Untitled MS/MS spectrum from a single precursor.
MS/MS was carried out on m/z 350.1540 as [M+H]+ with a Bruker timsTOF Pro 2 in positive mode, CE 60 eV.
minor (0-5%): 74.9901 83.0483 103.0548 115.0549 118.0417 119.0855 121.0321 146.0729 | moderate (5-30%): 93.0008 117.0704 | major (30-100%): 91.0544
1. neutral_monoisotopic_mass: 349.1460
2. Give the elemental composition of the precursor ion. C17H24N3O3S+
3. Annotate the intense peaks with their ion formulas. 117.0704 C9H9+, 93.0008 C2H5O2S+, 91.0544 C7H7+
4. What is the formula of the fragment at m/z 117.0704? C9H9+
5. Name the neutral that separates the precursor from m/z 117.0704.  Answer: C8H15N3O3S
6. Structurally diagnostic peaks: 91.0544 = benzyl/tropylium
7. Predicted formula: C17H23N3O3S
8. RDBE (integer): 8
9. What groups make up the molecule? amide; benzene ring; pyrazole
10. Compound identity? N-{1-[2-(ethanesulfonyl)ethyl]-1H-pyrazol-4-yl}-2-phenylbutanamide
11. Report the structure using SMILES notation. O=S(=O)(CC)CCn1cc(NC(=O)C(CC)c2ccccc2)cn1
